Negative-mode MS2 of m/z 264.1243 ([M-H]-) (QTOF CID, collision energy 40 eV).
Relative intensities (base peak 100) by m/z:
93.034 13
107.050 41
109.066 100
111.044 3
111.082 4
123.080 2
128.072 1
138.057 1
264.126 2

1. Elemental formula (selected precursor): C14H18NO4-
2. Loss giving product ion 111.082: C7H7NO3
3. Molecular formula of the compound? C14H19NO4
4. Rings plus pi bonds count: 6
5. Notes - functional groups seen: carboxylic acid; amide; furan
6. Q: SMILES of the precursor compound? CCc1cc(C)c(C(=O)NC(C)(C(=O)O)C2CC2)o1
